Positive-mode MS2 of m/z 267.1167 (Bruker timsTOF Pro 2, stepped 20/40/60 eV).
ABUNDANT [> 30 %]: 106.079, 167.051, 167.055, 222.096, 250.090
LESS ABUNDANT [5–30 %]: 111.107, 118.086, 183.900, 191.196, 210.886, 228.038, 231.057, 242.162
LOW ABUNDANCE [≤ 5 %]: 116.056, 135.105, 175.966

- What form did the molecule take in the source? [M+H]+
- Which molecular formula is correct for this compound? C13H18N2O2S
- 2D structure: CC(C)(C)c1ccc(C(=O)NC2(C(N)=O)CC2)s1
- Which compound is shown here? 5-tert-butyl-N-(1-carbamoylcyclopropyl)thiophene-2-carboxamide
